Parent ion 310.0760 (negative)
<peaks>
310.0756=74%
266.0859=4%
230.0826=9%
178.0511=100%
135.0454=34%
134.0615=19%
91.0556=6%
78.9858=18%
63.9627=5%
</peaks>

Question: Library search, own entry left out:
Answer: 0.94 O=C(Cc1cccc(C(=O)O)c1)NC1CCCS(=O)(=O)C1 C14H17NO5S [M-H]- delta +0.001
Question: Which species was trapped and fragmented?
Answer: [M-H]-
Question: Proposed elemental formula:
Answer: C14H17NO5S
Question: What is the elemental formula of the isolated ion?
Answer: C14H16NO5S-
Question: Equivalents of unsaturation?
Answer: 7
Question: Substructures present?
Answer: carboxylic acid; amide; sulfone; benzene ring
Question: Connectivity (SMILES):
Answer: CC1(NC(=O)Cc2cccc(C(=O)O)c2)CCS(=O)(=O)C1
Question: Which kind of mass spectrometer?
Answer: Bruker timsTOF Pro 2
Question: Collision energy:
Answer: 20/40/60 eV combined
Question: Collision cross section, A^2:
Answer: 172.1
